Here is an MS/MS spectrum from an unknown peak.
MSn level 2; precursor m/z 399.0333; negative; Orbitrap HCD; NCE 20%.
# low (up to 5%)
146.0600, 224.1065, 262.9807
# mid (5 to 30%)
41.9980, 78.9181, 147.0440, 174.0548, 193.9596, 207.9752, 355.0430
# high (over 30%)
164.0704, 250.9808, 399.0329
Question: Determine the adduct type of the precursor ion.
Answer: [M-H]-
Question: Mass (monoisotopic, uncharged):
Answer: 400.0423
Question: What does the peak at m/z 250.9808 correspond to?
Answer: C10H8BrN2O-
Question: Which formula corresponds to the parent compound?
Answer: C19H17BrN2O3
Question: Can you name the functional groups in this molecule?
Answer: carboxylic acid, amide, benzene ring, indole, aryl bromide
Question: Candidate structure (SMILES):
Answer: O=C(Cn1ccc2c(Br)cccc21)NC(Cc1ccccc1)C(=O)O
